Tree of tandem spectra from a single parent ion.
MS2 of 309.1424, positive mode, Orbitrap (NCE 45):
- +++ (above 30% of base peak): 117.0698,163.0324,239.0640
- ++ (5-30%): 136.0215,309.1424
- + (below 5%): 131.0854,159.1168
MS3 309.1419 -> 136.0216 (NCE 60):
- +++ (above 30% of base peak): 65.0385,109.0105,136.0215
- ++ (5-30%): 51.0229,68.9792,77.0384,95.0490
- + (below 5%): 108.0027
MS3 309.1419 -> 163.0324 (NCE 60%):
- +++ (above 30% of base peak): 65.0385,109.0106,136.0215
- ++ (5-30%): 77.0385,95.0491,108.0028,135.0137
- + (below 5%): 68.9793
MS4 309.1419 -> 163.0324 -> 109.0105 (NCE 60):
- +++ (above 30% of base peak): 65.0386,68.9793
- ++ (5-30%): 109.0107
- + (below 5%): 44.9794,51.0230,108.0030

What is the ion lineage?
C19H21N2S+ -(C12H15N)-> C7H6NS+
C19H21N2S+ -(C11H14)-> C8H7N2S+ -(C2H2N2)-> C6H5S+
- What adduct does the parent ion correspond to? [M+H]+
- Provide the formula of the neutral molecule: C19H20N2S
- Deduced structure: CC(C)C1CN2C(=NC1c1ccccc1)Sc1ccccc12
